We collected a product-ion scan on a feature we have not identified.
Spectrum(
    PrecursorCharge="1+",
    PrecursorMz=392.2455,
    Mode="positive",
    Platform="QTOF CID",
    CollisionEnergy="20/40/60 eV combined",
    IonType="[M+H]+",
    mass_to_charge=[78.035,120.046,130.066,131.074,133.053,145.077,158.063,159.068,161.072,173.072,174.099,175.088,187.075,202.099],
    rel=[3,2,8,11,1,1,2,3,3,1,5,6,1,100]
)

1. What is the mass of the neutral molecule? 391.2372
2. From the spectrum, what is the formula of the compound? C23H29N5O
3. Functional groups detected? tertiary amine, aniline nitrogen, benzene ring, pyridine, piperazine, pyrazole
4. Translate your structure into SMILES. Cc1ccc(C)c(N2CCN(Cc3c(C)nn(C)c3Oc3cccnc3)CC2)c1
